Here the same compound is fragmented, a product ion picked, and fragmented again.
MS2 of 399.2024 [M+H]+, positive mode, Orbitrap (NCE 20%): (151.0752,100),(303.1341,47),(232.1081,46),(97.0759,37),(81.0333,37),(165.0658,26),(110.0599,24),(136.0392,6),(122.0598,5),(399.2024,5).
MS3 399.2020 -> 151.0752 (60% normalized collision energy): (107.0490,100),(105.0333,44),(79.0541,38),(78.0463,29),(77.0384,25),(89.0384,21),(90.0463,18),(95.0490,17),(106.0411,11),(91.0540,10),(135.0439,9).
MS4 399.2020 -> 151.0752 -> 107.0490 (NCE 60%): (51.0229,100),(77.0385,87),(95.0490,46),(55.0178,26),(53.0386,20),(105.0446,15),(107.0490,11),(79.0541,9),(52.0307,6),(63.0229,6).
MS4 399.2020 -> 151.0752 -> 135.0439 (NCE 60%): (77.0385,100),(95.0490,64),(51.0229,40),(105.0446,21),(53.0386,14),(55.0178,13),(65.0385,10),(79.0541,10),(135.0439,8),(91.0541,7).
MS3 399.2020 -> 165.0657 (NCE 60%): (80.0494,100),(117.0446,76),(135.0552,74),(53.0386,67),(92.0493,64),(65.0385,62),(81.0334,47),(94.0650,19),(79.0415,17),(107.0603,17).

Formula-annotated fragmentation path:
C21H27N4O4+ -(C12H16N4O2)-> C9H11O2+ -(C2H4O)-> C7H7O+
C21H27N4O4+ -(C12H16N4O2)-> C9H11O2+ -(CH4)-> C8H7O2+
C21H27N4O4+ -(C13H18N2O2)-> C8H9N2O2+
1. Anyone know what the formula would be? C21H26N4O4
2. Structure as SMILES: COc1ccc(CNC(=O)NCC(c2ccco2)n2nc(C)cc2C)cc1OC
